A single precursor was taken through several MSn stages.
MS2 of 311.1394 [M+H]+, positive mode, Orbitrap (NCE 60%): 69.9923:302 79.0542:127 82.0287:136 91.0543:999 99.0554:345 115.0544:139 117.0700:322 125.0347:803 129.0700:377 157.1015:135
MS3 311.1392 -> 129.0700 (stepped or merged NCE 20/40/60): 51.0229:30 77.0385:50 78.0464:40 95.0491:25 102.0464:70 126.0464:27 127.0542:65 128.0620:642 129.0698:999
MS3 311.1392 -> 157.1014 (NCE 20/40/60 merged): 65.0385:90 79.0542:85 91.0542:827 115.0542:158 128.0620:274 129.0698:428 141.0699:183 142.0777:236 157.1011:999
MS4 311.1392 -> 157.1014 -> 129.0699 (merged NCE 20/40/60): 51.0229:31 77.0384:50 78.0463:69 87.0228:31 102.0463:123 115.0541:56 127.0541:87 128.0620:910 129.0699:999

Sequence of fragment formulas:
C18H19N2O3+ -(C8H10N2O3)-> C10H9+
C18H19N2O3+ -(C6H6N2O3)-> C12H13+ -(C2H4)-> C10H9+
- State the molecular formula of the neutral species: C18H18N2O3
- Connectivity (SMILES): C1(=O)C2CC(c3ccccc3)CCC2C(=O)N1c1cc(C)on1
